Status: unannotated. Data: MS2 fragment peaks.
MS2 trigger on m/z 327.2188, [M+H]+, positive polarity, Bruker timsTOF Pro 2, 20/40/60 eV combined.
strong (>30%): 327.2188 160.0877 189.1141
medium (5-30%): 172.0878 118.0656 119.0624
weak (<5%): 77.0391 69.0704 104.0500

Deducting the [M+H]+ adduct from the precursor gives 327.2188 - 1.0073 = 326.2115 Da.
The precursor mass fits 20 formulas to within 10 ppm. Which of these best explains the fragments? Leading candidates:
C17H31N2O2P -2.4 ppm, 100%
C19H26N4O +2.6 ppm, 100%
C18H31ClN2O -3.0 ppm, 88%
C14H32FN2O3P -5.9 ppm, 66%
C12H23FN10 +7.4 ppm, 81%
Tied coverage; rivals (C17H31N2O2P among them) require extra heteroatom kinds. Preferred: C19H26N4O, +2.6 ppm, RDBE 9.
Here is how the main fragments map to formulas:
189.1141 C10H13N4+, loss of C9H14O
172.0878 C10H10N3+, loss of C9H17NO
160.0877 C9H10N3+, loss of C10H17NO
77.0391 C6H5+, loss of C13H22N4O; phenyl
69.0704 C5H9+, loss of C14H18N4O
Pieces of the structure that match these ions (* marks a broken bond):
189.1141 *NCc1nnc(-c2ccccc2)n1C
172.0878 *Cc1nnc(-c2ccccc2)n1C
160.0877 *c1nnc(-c2ccccc2)n1C
77.0391 *c1ccccc1
Assigned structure Cn1c(CNC(=O)C2CCCCCCC2)nnc1-c1ccccc1; molecular formula C19H26N4O.
Exact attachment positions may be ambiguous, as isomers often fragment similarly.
